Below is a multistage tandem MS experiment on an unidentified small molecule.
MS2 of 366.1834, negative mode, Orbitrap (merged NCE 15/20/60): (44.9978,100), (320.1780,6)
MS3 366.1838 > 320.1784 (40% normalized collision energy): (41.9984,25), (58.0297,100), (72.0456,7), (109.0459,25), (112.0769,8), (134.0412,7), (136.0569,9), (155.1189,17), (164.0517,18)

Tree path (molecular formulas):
C18H25FN3O4- -(CH2O2)-> C17H23FN3O2-
Ionized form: [M+HCOO]-. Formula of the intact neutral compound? C17H24FN3O2. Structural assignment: CC(=O)N1CCC(CN(C)C(=O)NCc2ccc(F)c(C)c2)C1.
